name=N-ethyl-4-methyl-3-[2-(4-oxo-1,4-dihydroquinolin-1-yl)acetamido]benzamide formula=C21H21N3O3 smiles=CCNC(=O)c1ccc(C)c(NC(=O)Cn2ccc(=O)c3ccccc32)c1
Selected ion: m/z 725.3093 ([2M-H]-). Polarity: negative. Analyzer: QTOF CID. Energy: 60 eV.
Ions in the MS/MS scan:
132.045,19% 144.046,27% 158.062,39% 184.040,13%
203.082,100% 362.153,70%
